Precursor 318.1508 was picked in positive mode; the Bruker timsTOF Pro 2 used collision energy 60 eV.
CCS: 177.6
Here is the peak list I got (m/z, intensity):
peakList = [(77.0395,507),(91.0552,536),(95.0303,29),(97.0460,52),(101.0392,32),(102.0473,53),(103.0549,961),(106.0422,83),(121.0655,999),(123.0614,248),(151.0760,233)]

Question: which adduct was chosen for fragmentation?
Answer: [M+H]+
Question: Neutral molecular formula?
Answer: C18H20FNO3
Question: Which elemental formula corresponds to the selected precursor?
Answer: C18H21FNO3+
Question: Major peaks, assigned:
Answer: 123.0614 C8H8F+, 97.0460 C6H6F+
Question: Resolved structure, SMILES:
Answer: COc1ccc(CC(=O)NC(C)c2cccc(F)c2)c(OC)c1
